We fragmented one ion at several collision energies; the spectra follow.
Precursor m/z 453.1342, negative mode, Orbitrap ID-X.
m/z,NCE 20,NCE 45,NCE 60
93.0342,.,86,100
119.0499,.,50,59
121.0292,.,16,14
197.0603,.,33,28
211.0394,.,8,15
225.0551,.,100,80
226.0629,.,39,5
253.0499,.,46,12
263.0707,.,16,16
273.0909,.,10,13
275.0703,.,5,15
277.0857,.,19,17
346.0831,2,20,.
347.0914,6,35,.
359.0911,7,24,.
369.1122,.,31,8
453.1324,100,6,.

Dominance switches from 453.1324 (C28H21O6-) to 93.0342 (C6H5O-) across the collision energy range.
State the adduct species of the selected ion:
[M-H]-
Which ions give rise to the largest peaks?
359.0911 C22H15O5-, 347.0914 C21H15O5-, 346.0831 C21H14O5-, 273.0909 C19H13O2-, 253.0499 C15H9O4-, 226.0629 C14H10O3-, 225.0551 C14H9O3-, 211.0394 C13H7O3-
What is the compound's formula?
C28H22O6
What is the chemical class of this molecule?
2-arylbenzofuran flavonoids
Identify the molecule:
Epsilon-viniferin
Give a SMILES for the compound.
c1cc(O)ccc1C1Oc2cc(O)cc(C=Cc3ccc(O)cc3)c2C1c1cc(O)cc(O)c1
Organisms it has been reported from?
Vitis vinifera, Gnetum parvifolium, Vitis heyneana and 40 more
